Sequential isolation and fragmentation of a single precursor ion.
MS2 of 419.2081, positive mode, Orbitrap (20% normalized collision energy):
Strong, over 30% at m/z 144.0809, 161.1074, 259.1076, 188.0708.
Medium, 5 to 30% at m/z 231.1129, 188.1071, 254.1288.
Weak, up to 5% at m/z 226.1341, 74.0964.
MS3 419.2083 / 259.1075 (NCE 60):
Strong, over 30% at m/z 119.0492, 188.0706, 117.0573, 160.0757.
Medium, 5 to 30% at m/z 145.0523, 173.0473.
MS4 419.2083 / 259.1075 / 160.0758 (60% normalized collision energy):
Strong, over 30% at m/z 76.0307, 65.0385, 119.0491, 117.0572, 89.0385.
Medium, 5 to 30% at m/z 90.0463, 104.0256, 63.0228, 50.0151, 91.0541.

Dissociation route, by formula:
C24H27N4O3+, minus C10H12N2 gives C14H15N2O3+, minus C4H5NO2 gives C10H10NO+
Question: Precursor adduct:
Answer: [M+H]+
Question: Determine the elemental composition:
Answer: C24H26N4O3
Question: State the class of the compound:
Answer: Organic acids and derivatives > Carboxylic acids and derivatives
Question: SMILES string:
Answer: COc1ccc2c(c1)cc(C(=O)NC(C)C(=O)NCCc1c[nH]c3ccccc13)n2C
